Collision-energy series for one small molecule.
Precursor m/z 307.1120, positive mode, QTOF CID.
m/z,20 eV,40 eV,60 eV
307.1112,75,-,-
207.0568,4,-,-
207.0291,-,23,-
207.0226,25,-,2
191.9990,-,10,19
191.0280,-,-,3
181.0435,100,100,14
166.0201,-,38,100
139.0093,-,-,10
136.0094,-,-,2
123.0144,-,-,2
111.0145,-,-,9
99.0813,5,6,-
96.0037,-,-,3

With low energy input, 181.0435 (C8H9N2OS+) is the prominent product ion; with high energy input, 166.0201 (C7H6N2OS+) is.
So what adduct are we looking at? [M+H]+. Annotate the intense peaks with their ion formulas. 207.0226 C9H7N2O2S+; 191.9990 C8H4N2O2S+; 181.0435 C8H9N2OS+; 166.0201 C7H6N2OS+. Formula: C15H18N2O3S. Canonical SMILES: c12nc(NC(=O)C3CCCOC3C)sc1cccc2OC.
